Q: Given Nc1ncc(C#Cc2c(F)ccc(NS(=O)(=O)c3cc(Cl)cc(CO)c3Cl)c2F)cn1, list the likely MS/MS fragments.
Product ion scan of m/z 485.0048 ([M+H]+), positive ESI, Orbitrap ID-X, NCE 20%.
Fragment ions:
MZ intensity
485.0061 100
246.0716 63
133.1011 36
466.9940 15
